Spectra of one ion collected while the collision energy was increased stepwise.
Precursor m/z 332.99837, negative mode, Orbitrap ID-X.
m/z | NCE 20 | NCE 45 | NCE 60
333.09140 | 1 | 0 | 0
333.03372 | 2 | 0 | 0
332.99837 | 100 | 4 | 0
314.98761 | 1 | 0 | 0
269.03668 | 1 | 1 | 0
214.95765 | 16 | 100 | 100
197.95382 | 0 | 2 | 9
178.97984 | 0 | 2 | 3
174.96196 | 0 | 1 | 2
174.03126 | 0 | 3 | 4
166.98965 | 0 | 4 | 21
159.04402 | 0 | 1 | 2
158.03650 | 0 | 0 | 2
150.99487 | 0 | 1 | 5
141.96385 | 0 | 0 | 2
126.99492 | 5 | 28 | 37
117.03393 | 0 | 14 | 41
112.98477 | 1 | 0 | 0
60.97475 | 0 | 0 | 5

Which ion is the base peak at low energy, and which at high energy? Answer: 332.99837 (C16H10ClO4S-) and 214.95765 (C8H4ClO3S-), respectively.
{"adduct": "[M-H]-", "fragments": "214.95765 C8H4ClO3S-, 117.03393 C8H5O-", "formula": "C16H11ClO4S", "smiles": "O=C(CS(=O)(=O)c1ccc(Cl)cc1)c1cc2ccccc2o1"}
